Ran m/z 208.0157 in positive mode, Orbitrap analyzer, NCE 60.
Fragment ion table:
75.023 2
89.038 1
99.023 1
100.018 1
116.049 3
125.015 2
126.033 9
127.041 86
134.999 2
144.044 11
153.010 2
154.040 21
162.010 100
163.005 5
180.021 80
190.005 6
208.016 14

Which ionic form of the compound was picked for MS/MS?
[M+H]+
Candidate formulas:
C10H6ClNO2 (-1.4 ppm), C8H2FN3O3 (+2.0 ppm), C5H3F2N3O4 (-3.6 ppm); 6 CHNOPSFCl formulas within 5 ppm
Molecular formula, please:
C10H6ClNO2
Major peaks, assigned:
180.021 C9H7ClNO+, 162.010 C9H5ClN+, 144.044 C9H6NO+, 127.041 C9H5N+, 126.033 C9H4N+
Which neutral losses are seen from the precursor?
CO (carbon monoxide) to 180.021; CH2O2 (formic acid (or H2O + CO)) to 162.010
Any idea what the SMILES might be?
O=C(O)c1cc(Cl)cc2cccnc12
